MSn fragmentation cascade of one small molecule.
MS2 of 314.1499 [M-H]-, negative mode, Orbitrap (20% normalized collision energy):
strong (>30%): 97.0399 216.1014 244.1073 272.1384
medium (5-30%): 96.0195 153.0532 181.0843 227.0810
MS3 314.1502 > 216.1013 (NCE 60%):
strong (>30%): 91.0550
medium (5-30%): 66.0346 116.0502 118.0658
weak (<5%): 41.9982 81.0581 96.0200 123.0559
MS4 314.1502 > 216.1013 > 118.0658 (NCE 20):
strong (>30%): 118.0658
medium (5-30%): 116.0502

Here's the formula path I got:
C17H20N3O3- -(C4H6N2O)-> C13H14NO2- -(C5H6O2)-> C8H8N-
Determine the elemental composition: C17H21N3O3
Assigned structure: c1(CC(NC(=O)C(C)C)C(=O)Nc2cc(C)on2)ccccc1
